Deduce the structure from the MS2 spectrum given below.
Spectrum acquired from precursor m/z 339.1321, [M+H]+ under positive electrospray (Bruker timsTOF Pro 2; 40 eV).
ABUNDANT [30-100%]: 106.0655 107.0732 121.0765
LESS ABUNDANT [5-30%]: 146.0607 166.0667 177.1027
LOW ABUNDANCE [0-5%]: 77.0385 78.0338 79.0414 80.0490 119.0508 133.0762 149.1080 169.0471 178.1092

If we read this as [M+H]+, the neutral should be 339.1321 - 1.0073 = 338.1248 Da.
Taking C17H17F3N2O2 from the 70 candidates at 10 ppm (+1.8 ppm error, RDBE 9).
How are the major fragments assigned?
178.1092 C10H14N2O+, loss of C7H4F3O
177.1027 C10H13N2O+, loss of C7H5F3O
121.0765 C7H9N2+, loss of C10H9F3O2
107.0732 C7H9N+, loss of C10H9F3NO2
106.0655 C7H8N+, loss of C10H10F3NO2
Structural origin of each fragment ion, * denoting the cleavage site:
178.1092 *C(C)C(=O)NC(C)c1cccnc1
177.1027 *C(C)C(=O)NC(C)c1cccnc1
121.0765 *NC(C)c1cccnc1
107.0732 *C(C)c1cccnc1
All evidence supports C17H17F3N2O2 with the connectivity CC(Oc1ccccc1C(F)(F)F)C(=O)NC(C)c1cccnc1.
